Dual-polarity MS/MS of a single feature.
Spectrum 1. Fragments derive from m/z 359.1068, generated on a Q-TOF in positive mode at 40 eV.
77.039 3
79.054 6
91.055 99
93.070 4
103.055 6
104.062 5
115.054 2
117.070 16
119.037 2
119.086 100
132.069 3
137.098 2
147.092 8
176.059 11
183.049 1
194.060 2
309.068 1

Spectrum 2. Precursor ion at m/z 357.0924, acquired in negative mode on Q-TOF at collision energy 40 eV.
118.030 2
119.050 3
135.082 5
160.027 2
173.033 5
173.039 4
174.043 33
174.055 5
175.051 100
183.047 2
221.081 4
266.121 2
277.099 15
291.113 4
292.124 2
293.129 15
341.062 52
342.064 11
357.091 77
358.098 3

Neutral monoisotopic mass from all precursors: 358.0995 from 359.1068 as [M+H]+; 358.0997 from 357.0924 as [M-H]-.
Predicted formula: C18H18N2O4S
Q: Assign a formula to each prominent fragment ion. from the [M+H]+ precursor, 176.059 C9H8N2O2+; 119.086 C9H11+; 117.070 C9H9+; 103.055 C8H7+; 91.055 C7H7+
Enter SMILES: CC(C)c1cccc(S(=O)(=O)Nc2cccc3c2C(=O)N(C)C3=O)c1
Identify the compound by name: N-(2-methyl-1,3-dioxo-2,3-dihydro-1H-isoindol-4-yl)-3-(propan-2-yl)benzene-1-sulfonamide
